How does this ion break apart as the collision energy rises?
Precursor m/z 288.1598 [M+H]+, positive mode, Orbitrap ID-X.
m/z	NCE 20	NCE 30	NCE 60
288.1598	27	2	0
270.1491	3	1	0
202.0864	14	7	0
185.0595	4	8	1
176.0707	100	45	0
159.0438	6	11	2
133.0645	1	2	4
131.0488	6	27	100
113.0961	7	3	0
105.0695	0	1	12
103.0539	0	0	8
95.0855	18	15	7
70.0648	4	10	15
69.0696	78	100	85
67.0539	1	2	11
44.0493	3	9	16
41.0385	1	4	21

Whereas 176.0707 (C10H10NO2+) is the most intense fragment under gentle conditions, 131.0488 (C9H7O+) prevails under harsh ones.
Formula: C17H21NO3
Smiles: CC1CC(NC(=O)Cc2coc3ccccc23)CC(C)O1
